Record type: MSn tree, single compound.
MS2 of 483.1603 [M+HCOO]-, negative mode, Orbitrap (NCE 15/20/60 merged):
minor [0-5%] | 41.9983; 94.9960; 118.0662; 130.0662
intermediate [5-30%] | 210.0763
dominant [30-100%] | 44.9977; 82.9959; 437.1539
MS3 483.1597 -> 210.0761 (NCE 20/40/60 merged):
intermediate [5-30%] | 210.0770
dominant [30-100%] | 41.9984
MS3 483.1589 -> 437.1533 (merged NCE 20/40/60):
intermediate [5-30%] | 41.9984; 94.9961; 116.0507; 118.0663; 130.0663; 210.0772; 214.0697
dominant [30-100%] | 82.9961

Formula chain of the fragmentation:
C25H27N2O6S- -(C15H15NO2S)-> C10H12NO4-
C25H27N2O6S- -(CH2O2)-> C24H25N2O4S-
{"formula": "C24H26N2O4S", "smiles": "COc1cc(C(=O)NCC(c2cccs2)N2CCc3ccccc32)cc(OC)c1OC"}
